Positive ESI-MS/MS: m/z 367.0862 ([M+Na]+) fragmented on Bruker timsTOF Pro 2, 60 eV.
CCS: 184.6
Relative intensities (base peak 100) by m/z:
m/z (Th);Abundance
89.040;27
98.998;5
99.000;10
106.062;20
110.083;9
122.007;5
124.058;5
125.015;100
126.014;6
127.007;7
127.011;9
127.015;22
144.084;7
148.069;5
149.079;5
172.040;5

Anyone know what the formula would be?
C15H21ClN2O3S
List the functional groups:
amide; sulfonamide; benzene ring; piperidine; aryl chloride
Structural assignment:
O=C(CCNS(=O)(=O)Cc1ccccc1Cl)N1CCCCC1
What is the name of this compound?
1-(2-chlorophenyl)-N-[3-oxo-3-(piperidin-1-yl)propyl]methanesulfonamide
